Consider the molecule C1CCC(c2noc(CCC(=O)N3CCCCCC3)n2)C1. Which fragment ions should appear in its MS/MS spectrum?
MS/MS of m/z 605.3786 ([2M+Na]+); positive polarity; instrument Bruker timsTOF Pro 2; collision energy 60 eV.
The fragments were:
133.0741 0.03 "C6H10N2Na+" | 147.0174 0.05 "C5H4N2NaO2+" | 182.1181 0.03 | 204.1009 0.31 | 246.1218 0.08 "C11H17N3NaO2+" | 314.1849 1.00 "C16H25N3NaO2+"
CCS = 243.0
